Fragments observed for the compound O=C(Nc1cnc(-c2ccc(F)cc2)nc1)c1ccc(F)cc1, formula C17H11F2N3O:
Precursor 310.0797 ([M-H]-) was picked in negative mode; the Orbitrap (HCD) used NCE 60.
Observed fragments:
310.079|15
308.063|5
282.084|12
280.068|16
272.062|13
255.073|9
214.041|100
189.046|25
186.046|8
171.036|4
162.035|18
161.051|3
159.036|11
95.030|56
65.998|6
41.998|49
